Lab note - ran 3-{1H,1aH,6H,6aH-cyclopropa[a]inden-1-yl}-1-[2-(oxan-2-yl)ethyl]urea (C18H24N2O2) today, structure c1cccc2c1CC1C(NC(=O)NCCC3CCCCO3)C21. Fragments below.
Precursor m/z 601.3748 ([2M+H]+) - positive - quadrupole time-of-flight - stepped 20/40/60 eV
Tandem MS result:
strong [30-100%]: 301.191,146.097 | medium [5-30%]: 129.067,129.071,130.123 | weak [0-5%]: 156.102
CCS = 253.5
